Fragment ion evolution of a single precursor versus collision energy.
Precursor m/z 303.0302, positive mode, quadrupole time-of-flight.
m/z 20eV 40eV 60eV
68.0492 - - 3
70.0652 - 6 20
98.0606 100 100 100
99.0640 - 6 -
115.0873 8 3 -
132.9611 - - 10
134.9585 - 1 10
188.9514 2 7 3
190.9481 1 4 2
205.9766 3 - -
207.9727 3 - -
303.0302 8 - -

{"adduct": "[M+H]+", "fragments": "132.9611 C5H3Cl2+, 98.0606 C5H8NO+, 70.0652 C4H8N+", "formula": "C12H12Cl2N2O3", "smiles": "N(C(=O)c1cc(Cl)cc(Cl)c1O)C1CC(=O)N(C)C1"}
